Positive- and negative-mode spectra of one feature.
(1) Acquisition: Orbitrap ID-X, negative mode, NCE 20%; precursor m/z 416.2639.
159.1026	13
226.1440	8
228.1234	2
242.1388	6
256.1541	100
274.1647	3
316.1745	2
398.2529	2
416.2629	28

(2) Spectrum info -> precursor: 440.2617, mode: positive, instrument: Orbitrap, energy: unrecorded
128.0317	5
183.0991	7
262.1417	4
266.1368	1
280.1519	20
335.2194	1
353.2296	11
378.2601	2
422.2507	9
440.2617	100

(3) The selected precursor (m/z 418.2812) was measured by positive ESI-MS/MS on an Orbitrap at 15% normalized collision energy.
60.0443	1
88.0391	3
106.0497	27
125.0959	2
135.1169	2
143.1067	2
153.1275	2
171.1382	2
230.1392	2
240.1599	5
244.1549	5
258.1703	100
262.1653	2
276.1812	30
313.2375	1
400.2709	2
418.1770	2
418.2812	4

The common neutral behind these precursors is 417.2712 from 416.2639 as [M-H]-; 417.2725 from 440.2617 as [M+Na]+; 417.2739 from 418.2812 as [M+H]+.
FORMULA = C21H39NO7
FRAGMENTS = from the [M-H]- precursor, 256.1541 C13H22NO4-, 242.1388 C12H20NO4-, 226.1440 C12H20NO3-, 159.1026 C8H15O3-
CLASS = Organic acids and derivatives > Carboxylic acids and derivatives > Amino acids, peptides, and analogues
SMILES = CC(C)CCCCC(CC(=O)NC(CO)C(=O)O)OC(=O)CC(O)CCC(C)C
NAME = 3-hydroxy-2-[[3-(3-hydroxy-6-methylheptanoyl)oxy-8-methylnonanoyl]amino]propanoic acid
